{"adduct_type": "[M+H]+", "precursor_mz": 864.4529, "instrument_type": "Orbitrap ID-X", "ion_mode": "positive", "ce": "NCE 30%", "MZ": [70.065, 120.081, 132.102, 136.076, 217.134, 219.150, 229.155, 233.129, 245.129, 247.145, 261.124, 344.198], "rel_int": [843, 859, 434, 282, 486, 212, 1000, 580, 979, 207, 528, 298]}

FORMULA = C44H61N7O11
GROUPS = carboxylic acid; amide; phenol; primary amine; benzene ring; pyrrolidine
SMILES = CCC(C)C(NC(=O)C1CCCN1C(=O)C(CCC(=O)O)NC(=O)C(NC(=O)C(Cc1ccccc1)NC(=O)C1CCCN1C(=O)C(N)Cc1ccc(O)cc1)C(C)C)C(=O)O
NAME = H-Tyr-Pro-Phe-Val-Glu-Pro-Ile-OH
